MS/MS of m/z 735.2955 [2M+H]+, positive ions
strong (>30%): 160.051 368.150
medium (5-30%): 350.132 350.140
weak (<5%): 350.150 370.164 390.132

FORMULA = C19H18FN5O2
FRAGMENTS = 160.051 C8H6N3O+
GROUPS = amide; lactam; benzene ring; pyridine; imidazole; aryl fluoride
SMILES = c12ncc(C(=O)NC3CCN(Cc4ccc(F)cc4)C3=O)cc1ncn2C
INSTRUMENT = Bruker timsTOF Pro 2
COLLISION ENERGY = 40 eV
CCS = 253.1
